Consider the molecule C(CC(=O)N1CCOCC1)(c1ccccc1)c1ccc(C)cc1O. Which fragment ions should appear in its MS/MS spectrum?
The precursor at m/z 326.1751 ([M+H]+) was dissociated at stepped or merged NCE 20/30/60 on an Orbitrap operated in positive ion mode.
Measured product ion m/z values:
[42.0339,5] C2H4N+
[70.0286,49] C3H4NO+
[86.0597,4] C4H8NO+
[88.0755,4] C4H10NO+
[108.0440,3] C6H6NO+
[114.0547,100] C5H8NO2+
[119.0853,3] C9H11+
[138.0546,6] C7H8NO2+
[161.1321,6]
[169.1017,3]
[179.0864,2]
[182.0732,4]
[197.0961,11] C14H13O+
[218.1176,11] C13H16NO2+
[326.1743,17] C20H24NO3+
